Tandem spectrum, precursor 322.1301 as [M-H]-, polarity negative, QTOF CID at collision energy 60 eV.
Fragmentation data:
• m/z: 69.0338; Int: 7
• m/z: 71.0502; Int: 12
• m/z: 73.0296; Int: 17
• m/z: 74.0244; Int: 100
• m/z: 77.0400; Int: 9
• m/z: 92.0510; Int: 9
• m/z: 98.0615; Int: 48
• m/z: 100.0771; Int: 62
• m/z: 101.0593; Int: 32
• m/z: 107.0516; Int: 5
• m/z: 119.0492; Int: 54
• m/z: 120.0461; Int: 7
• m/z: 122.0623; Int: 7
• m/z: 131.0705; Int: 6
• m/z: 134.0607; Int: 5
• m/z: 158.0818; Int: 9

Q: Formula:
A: C16H21NO6
Q: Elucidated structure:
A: O=C(O)c1cc(CNC(=O)COCC2CCCO2)ccc1OC
